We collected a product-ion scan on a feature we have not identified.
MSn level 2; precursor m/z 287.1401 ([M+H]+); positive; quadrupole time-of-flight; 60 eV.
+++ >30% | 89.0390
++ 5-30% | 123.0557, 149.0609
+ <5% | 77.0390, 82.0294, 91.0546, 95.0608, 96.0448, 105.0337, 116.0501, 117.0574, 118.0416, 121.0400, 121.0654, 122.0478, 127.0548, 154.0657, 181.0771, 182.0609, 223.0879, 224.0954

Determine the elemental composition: C16H18N2O3. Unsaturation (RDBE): 9. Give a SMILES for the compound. COCc1ccc(C(=O)Nc2ccc(OC)nc2C)cc1.
